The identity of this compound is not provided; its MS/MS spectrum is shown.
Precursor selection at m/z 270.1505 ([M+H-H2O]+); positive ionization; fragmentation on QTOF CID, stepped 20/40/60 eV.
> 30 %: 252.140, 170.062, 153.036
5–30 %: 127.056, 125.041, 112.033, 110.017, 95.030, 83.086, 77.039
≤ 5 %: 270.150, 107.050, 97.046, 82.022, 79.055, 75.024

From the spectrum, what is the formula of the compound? C17H21NO3
Structure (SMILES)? O=C(O)C1CCCN(C(=O)C2(Cc3ccccc3)CC2)C1
